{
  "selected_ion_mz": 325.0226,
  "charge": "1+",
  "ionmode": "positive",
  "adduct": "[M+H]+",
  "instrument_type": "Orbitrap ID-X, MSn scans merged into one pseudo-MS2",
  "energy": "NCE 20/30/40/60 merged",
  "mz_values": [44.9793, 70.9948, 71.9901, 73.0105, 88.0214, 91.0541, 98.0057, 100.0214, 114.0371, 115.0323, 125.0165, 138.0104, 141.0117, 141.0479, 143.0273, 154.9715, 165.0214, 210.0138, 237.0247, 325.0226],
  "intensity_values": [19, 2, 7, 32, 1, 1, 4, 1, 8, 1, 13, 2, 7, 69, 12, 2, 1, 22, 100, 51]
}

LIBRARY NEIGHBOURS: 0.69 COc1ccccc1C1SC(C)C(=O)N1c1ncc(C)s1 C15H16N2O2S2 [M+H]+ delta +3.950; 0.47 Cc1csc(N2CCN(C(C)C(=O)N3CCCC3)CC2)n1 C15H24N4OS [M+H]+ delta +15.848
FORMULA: C14H13ClN2OS2
FRAGMENTS: 237.0247 C11H10ClN2S+, 141.0479 C6H9N2S+, 73.0105 C3H5S+
GROUPS: lactam, thioether, benzene ring, thiazole, aryl chloride
SMILES: c1cc(C2SC(C)C(=O)N2c2ncc(C)s2)ccc1Cl
